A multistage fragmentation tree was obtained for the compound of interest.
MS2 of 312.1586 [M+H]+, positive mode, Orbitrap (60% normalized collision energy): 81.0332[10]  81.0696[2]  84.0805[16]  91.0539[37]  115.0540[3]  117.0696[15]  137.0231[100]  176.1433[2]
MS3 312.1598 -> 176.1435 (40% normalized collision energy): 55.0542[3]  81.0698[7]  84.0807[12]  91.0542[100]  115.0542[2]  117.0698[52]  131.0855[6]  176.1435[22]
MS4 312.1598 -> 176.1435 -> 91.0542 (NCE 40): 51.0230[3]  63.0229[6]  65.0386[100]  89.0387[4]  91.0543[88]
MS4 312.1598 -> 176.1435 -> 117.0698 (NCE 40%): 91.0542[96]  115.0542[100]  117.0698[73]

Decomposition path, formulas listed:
C19H22NO3+ -(C7H4O3)-> C12H18N+ -(C5H11N)-> C7H7+
C19H22NO3+ -(C7H4O3)-> C12H18N+ -(C3H9N)-> C9H9+
1. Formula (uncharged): C19H21NO3
2. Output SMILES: O=C(c1ccc(O)cc1O)N1CCCCC1Cc1ccccc1
